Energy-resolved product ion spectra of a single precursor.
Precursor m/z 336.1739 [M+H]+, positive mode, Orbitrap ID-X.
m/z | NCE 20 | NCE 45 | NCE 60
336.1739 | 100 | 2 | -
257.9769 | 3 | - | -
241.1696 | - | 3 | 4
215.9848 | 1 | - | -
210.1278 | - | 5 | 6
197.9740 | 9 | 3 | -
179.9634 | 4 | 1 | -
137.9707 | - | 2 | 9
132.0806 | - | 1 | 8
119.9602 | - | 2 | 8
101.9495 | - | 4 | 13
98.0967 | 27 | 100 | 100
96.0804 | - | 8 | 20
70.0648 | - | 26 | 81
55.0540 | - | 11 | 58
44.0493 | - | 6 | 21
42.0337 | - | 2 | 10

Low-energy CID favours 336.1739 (C17H26N3O2S+), whereas high-energy CID favours 98.0967 (C6H12N+).
1. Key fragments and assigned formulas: 98.0967 C6H12N+; 96.0804 C6H10N+; 70.0648 C4H8N+; 55.0540 C4H7+; 44.0493 C2H6N+; 42.0337 C2H4N+
2. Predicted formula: C17H25N3O2S
3. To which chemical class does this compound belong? Indoles and derivatives / Indoles
4. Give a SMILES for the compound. C(CS(=O)(=O)NC)c1ccc2[nH]cc(C3CCN(C)CC3)c2c1
5. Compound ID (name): naratriptan
